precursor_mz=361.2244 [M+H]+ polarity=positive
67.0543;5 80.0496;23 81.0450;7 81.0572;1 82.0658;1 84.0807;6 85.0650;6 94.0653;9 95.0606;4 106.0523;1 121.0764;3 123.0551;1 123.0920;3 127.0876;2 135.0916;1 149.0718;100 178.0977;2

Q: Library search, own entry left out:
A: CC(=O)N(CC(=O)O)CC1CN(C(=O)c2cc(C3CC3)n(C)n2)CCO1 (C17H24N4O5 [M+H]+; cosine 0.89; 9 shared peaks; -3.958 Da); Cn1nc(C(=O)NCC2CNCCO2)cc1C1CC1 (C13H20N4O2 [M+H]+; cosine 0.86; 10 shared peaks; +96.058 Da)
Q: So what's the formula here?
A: C19H28N4O3
Q: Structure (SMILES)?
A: N(C(=O)C1CCOCC1)C1CCN(C(=O)c2cc(C3CC3)nn2C)C1C
Q: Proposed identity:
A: rac-N-[(2R,3S)-1-(3-cyclopropyl-1-methyl-1H-pyrazole-5-carbonyl)-2-methylpyrrolidin-3-yl]oxane-4-carboxamide
Q: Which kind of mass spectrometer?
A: Bruker timsTOF Pro 2
Q: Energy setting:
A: 60 eV
Q: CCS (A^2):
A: 193.5
